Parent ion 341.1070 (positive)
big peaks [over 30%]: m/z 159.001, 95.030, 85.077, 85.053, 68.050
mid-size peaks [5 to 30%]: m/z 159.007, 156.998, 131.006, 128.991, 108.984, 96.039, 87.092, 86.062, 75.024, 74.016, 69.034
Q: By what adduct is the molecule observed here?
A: [M+H]+
Q: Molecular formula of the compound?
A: C16H18ClFN2O3
Q: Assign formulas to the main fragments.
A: 159.001 C7H5ClFO+, 95.030 C6H4F+, 85.077 C4H9N2+, 85.053 C4H7NO+, 68.050 C4H6N+
Q: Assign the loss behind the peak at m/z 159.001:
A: C9H14N2O2
Q: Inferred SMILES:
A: O=C(COc1cccc(Cl)c1F)N1CCN(C(=O)C2CC2)CC1
Q: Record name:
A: 2-(3-chloro-2-fluorophenoxy)-1-(4-cyclopropanecarbonylpiperazin-1-yl)ethan-1-one
Q: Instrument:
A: Bruker timsTOF Pro 2
Q: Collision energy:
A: 60 eV
Q: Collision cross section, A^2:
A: 177.7
